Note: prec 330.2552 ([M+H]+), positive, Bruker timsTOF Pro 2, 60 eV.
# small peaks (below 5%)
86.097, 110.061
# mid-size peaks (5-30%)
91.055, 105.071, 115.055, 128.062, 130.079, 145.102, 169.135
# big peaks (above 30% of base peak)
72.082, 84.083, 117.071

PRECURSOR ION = C20H32N3O+
DIAGNOSTIC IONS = 91.055 = benzyl/tropylium
FORMULA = C20H31N3O
RDBE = 7
GROUPS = tertiary amine, urea, benzene ring, pyrrolidine
SMILES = CCN(C)CC1CCN(C(=O)NCCC2Cc3ccccc3C2)C1
NAME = N-[2-(2,3-dihydro-1H-inden-2-yl)ethyl]-3-{[ethyl(methyl)amino]methyl}pyrrolidine-1-carboxamide
